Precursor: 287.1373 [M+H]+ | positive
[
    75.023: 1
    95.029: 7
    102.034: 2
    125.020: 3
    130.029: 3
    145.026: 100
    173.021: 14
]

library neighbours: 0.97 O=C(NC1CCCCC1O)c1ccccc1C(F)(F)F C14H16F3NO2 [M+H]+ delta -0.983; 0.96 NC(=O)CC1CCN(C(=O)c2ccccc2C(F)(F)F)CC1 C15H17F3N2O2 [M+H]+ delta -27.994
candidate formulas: C16H21ClF2 (+0.1 ppm), C14H17F3N2O (+2.5 ppm), C12H22N4S2 (+5.0 ppm); 29 CHNOPSFCl formulas within 10 ppm
formula: C14H17F3N2O
smiles: c1(C(=O)N2CCC(NC)CC2)ccccc1C(F)(F)F
instrument: Bruker timsTOF Pro 2
collision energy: 60 eV
ccs: 156.4
